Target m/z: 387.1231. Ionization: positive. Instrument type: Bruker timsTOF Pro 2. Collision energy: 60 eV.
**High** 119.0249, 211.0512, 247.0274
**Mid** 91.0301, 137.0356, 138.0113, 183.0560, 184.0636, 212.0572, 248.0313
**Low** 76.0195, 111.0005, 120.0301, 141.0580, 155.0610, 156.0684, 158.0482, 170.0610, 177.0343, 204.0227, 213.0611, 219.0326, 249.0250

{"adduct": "[M+H]+", "formula": "C19H19ClN4O3", "smiles": "O=C1CN(C(=O)Nc2ccnc(Oc3ccccc3Cl)c2)CN1CC1CC1"}
